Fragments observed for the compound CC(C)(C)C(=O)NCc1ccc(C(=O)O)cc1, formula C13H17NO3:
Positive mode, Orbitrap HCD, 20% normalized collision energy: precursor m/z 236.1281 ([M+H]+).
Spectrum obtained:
S [30-100%]: 135.0437 / 236.1279
M [5-30%]: 57.0695
W [0-5%]: 218.1174
